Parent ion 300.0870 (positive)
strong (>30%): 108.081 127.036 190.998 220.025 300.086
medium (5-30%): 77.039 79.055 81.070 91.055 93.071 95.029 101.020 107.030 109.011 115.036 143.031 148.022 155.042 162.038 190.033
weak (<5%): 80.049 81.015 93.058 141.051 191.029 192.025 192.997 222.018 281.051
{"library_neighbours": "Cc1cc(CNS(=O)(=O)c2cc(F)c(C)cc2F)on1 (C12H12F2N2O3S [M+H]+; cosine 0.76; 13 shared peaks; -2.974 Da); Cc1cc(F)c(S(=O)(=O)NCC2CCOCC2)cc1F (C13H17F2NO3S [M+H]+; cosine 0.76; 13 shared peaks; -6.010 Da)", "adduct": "[M+H-H2O]+", "formula": "C14H17F2NO3S", "fragments": "220.025 C8H8F2NO2S+; 190.998 C7H5F2O2S+; 127.036 C7H5F2+", "diagnostic_ions": "77.039 = phenyl", "groups": "sulfonamide; benzene ring; aryl fluoride", "name": "2,5-difluoro-4-methyl-N-({7-oxabicyclo[2.2.1]heptan-2-yl}methyl)benzene-1-sulfonamide", "smiles": "Cc1cc(F)c(S(=O)(=O)NCC2CC3CCC2O3)cc1F", "instrument": "Bruker timsTOF Pro 2", "collision_energy": "stepped 20/40/60 eV", "ccs": "166.3"}
